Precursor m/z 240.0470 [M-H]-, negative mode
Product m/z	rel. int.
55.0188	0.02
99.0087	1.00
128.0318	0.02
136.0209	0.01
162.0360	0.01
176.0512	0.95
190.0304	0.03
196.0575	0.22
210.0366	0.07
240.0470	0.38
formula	C11H9F2NO3
neutral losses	CO2 (carbon dioxide) to 196.0575
groups	carboxylic acid; lactam; benzene ring; aryl fluoride
smiles	O=C(O)C1CC(=O)N(c2ccc(F)cc2F)C1
instrument	Orbitrap ID-X
collision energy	NCE 20
